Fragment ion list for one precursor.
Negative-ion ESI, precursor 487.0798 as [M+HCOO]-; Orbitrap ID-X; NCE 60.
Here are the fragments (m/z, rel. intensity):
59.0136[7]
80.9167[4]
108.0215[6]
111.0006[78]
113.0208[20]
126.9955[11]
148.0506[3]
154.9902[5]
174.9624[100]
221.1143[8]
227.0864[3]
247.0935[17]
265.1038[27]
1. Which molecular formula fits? C21H21ClF2O4S
2. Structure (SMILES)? O=C(O)CCC1CCC(c2cc(F)ccc2F)(S(=O)(=O)c2ccc(Cl)cc2)CC1
